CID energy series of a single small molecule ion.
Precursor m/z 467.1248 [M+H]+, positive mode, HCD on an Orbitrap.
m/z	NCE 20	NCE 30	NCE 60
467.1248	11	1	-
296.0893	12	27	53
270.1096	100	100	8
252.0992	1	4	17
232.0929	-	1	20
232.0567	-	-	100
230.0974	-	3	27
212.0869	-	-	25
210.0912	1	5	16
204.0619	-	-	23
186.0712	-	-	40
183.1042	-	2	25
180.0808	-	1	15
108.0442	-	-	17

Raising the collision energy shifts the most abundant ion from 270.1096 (C14H15F3NO+) to 232.0567 (C13H8F2NO+).
Fragments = 296.0893 C15H13F3NO2+; 270.1096 C14H15F3NO+; 252.0992 C14H13F3N+; 232.0929 C14H12F2N+; 232.0567 C13H8F2NO+; 230.0974 C14H13FNO+; 210.0912 C14H12NO+; 204.0619 C12H8F2N+
Formula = C22H21F3N2O4S
Smiles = Cc1c(C(=O)Nc2ccc(S(C)(=O)=O)cc2)cn(CCO)c1-c1ccccc1C(F)(F)F
Name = Esaxerenone
